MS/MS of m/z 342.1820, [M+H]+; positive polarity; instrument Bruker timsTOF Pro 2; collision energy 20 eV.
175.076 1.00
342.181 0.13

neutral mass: 341.1739
formula: C19H23N3O3
precursor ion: C19H24N3O3+
fragments: 175.076 C11H11O2+
smiles: CCc1nc(C2CCCN2C(=O)c2cccc3c2OC(C)C3C)no1
